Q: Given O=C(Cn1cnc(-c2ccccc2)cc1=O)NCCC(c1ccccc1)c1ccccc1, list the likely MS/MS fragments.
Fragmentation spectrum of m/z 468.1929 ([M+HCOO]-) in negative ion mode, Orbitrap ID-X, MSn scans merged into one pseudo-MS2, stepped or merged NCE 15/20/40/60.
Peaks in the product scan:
41.9984 22 CNO-
44.9977 9
142.0662 2 C10H8N-
143.0614 4 C9H7N2-
171.0563 4 C10H7N2O-
185.0719 100 C11H9N2O-
203.0822 2
422.1872 19 C27H24N3O2-
